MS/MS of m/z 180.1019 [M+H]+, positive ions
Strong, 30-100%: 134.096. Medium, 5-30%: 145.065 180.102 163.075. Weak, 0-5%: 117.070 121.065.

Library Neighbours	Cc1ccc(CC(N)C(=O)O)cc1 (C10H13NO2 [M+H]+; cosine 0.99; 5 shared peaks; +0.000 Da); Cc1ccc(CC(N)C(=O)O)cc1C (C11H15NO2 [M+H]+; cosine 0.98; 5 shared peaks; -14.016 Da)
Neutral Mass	179.0946
Candidate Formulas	C10H13NO2 (0.0 ppm), C5H14ClN5 (+4.7 ppm)
Formula	C10H13NO2
Neutral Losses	H3N (ammonia) to 163.075, CH2O2 (formic acid (or H2O + CO)) to 134.096
Smiles	Cc1ccccc1CC(N)C(=O)O
Instrument	Orbitrap ID-X
Collision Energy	NCE 15%
